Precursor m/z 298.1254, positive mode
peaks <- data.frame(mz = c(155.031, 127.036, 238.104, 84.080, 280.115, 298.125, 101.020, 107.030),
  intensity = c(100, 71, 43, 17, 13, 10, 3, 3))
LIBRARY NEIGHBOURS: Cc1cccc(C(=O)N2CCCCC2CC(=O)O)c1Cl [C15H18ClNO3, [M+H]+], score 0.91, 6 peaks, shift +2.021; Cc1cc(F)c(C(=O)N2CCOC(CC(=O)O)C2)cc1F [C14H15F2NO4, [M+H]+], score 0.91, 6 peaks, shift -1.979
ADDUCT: [M+H]+
CANDIDATE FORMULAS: C8H17F2N7OS (-0.7 ppm), C15H17F2NO3 (+1.6 ppm), C12H22Cl2FN3 (+2.2 ppm), C10H18ClF2N5O (+4.5 ppm), C8H20FN7S2 (-8.2 ppm); 28 CHNOPSFCl formulas within 10 ppm
FORMULA: C15H17F2NO3
FRAGMENTS: 238.104 C13H14F2NO+; 155.031 C8H5F2O+; 127.036 C7H5F2+
NEUTRAL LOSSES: C2H4O2 (acetic acid) to 238.104
RDBE: 7
SMILES: O=C(O)CC1CCCCN1C(=O)c1ccc(C(F)F)cc1
INSTRUMENT: Bruker timsTOF Pro 2
COLLISION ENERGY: 20/40/60 eV combined
CCS: 165.6
